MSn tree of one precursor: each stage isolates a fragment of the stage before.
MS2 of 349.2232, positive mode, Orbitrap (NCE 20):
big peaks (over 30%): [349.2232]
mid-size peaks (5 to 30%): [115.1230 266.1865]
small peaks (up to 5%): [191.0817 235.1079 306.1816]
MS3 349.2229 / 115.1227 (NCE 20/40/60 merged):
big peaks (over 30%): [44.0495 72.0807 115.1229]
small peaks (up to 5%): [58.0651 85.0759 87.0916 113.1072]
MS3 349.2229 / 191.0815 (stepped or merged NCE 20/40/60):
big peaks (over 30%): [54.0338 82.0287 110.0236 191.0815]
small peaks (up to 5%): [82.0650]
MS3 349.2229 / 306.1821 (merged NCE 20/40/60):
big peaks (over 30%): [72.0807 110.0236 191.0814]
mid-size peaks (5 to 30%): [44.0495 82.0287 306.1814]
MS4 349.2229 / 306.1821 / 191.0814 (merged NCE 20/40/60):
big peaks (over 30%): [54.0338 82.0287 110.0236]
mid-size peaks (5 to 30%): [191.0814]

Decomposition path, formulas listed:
C18H29N4O3+, minus C12H14N2O3 gives C6H15N2+
C18H29N4O3+, minus C8H18N2O gives C10H11N2O2+
C18H29N4O3+, minus C2H5N gives C16H24N3O3+, minus C6H13NO gives C10H11N2O2+
What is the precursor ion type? [M+H]+
Which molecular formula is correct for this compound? C18H28N4O3
Which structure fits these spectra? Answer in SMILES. C1CC(CC(=O)N2CCN(CC)CC2)CCN1C(=O)c1ocnc1C
